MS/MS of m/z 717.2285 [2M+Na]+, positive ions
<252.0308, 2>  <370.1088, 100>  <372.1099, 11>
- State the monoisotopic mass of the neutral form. 347.1191
- State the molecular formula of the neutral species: C18H21NO4S
- Formula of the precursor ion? C36H42N2NaO8S2+
- Peak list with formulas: 370.1088 C18H21NNaO4S+
- Output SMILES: Cc1ccccc1C(C)NS(=O)(=O)c1ccc2c(c1)OCCCO2
- Which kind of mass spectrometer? Bruker timsTOF Pro 2
- Which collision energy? 40 eV
- CCS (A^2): 264.3
